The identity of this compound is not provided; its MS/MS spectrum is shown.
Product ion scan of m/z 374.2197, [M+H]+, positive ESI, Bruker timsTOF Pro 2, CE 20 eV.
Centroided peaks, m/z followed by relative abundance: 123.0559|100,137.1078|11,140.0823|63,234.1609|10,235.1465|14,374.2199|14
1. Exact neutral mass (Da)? 373.2114
2. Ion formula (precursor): C19H28N5O3+
3. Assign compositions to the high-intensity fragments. 140.0823 C6H10N3O+, 137.1078 C8H13N2+, 123.0559 C6H7N2O+
4. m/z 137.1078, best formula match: C8H13N2+
5. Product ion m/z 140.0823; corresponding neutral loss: C13H18N2O2
6. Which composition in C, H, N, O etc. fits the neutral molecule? C19H27N5O3
7. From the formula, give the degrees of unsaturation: 9
8. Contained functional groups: amide; pyrazole
9. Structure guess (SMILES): Cc1c(C(=O)NC2(c3noc(C4CCOC4)n3)CCCCCC2)cnn1C
